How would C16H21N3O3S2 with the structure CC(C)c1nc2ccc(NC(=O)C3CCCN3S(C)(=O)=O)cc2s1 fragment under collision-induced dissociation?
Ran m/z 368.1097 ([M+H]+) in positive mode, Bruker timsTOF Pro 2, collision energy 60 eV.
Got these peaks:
- major, >30%: 219.059, 204.036, 203.029, 192.072, 177.049
- moderate, 5-30%: 178.056, 177.012, 151.033
- minor, <5%: 205.079, 191.064, 150.038, 148.043, 70.066
Ion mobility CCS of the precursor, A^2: 190.6
